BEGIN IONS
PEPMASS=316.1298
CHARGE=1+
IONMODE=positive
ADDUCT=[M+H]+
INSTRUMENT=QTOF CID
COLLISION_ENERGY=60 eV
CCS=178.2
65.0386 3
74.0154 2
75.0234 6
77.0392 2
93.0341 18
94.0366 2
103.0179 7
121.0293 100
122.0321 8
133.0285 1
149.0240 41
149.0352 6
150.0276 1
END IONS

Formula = C16H17N3O4
Smiles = c1ccc(C(=O)N2CCC(c3nc(C)no3)CC2)cc1C(=O)O
